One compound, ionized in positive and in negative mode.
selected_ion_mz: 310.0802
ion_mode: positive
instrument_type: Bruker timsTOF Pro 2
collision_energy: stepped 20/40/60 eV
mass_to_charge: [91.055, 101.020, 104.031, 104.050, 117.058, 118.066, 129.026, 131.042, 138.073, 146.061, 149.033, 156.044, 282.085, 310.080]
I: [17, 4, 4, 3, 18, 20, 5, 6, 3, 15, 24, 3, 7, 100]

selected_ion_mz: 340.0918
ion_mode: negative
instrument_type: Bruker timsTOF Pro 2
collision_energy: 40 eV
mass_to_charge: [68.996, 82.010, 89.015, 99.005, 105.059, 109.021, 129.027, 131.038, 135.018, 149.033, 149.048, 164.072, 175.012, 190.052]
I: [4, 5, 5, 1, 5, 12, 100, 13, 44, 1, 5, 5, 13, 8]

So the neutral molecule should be 341.0991 from 310.0802 as [M+H-CH3OH]+, 341.0991 from 340.0918 as [M-H]-.
1. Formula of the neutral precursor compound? C15H14F3N3O3
2. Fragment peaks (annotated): from the [M-H]- precursor, 190.052 C10H8NO3-; 175.012 C6H2F3N2O-; 135.018 C4H2F3N2-; 129.027 C5H3F2N2-; 109.021 C5H2FN2-
3. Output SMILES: COC(=O)c1ccc(C)c(NC(=O)Cn2ccc(C(F)(F)F)n2)c1
